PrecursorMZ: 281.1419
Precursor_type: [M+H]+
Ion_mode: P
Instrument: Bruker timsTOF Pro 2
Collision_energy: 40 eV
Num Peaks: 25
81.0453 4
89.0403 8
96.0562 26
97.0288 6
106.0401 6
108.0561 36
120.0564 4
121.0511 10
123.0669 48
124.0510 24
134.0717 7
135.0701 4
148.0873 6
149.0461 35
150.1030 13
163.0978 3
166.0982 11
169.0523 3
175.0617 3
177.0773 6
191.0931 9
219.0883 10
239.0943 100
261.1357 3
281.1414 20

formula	C13H17FN4O2
smiles	Cn1cc(-c2noc(C3(F)CCOC3)n2)c(C(C)C)n1
